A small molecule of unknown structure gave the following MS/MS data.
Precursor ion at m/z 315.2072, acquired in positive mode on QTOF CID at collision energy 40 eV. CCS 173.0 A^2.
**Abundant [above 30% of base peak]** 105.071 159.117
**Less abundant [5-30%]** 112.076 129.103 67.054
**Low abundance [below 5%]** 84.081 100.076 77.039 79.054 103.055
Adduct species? [M+H]+. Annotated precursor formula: C19H27N2O2+. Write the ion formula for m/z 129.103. C6H13N2O+. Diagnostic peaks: 84.081 = tetrahydropyridinium (piperidine type). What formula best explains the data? C19H26N2O2. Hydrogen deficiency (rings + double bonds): 8. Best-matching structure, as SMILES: C1(C(N)=O)CCCN(C(=O)C2(c3cccc(C)c3)CCCC2)C1. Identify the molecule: 1-[1-(3-methylphenyl)cyclopentanecarbonyl]piperidine-3-carboxamide.
